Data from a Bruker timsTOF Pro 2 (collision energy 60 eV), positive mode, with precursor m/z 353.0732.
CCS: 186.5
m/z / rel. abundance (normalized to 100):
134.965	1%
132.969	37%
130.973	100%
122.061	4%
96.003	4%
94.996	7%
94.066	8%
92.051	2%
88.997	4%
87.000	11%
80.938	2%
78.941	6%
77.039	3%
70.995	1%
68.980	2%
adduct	[M+H]+
formula	C16H17ClN2O3S
groups	amide, benzene ring, thiophene, aryl chloride
smiles	CC(=O)Nc1ccc(OCC(=O)N(C)Cc2ccc(Cl)s2)cc1
